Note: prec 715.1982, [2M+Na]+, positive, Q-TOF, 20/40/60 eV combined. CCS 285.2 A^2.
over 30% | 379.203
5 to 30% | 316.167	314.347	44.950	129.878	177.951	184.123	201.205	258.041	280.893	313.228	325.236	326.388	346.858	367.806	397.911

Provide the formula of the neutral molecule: C17H13F3N4O. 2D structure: NC(=O)c1ccc(NCc2ccn(-c3c(F)cccc3F)n2)cc1F.
